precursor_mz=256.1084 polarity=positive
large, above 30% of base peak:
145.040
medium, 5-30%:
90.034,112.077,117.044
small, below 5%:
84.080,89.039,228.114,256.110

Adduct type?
[M+H-NH3]+
What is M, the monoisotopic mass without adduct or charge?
272.1273
Formulas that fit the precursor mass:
C14H16N4O2 (+1.3 ppm), C13H21ClN2O2 (-5.4 ppm), C11H22F2O3S (+7.0 ppm); 21 CHNOPSFCl formulas within 10 ppm
What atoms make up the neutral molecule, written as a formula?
C14H16N4O2
Give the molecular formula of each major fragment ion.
145.040 C8H5N2O+; 117.044 C7H5N2+; 112.077 C6H10NO+; 90.034 C6H4N+; 84.080 C5H10N+
Structural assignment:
NC(=O)C1CCCN(C(=O)c2n[nH]c3ccccc23)C1
Which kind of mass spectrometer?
Bruker timsTOF Pro 2
Energy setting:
stepped 20/40/60 eV
Collision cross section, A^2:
151.1
